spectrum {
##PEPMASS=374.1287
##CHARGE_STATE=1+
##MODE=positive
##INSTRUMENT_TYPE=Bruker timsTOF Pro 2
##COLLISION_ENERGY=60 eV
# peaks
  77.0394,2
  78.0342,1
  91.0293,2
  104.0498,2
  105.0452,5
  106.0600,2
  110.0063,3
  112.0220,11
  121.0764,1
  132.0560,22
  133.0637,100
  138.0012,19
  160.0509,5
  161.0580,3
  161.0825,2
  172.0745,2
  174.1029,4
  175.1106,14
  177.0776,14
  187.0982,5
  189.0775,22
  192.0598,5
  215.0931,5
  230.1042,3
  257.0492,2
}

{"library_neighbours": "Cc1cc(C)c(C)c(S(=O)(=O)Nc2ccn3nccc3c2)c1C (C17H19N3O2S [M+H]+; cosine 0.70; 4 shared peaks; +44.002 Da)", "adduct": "[M+H]+", "formula": "C17H19N5O3S", "smiles": "Cc1cc(C(=O)NCCc2nc(C(=O)O)cs2)c2cnn(C(C)C)c2n1"}
